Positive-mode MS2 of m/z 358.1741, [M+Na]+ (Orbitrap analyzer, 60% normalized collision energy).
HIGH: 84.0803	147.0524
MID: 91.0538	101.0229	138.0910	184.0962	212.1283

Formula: C17H25N3O4
Smiles: CCOC(=O)CCC(=O)N1CCCC(Oc2nc(C)cc(C)n2)C1
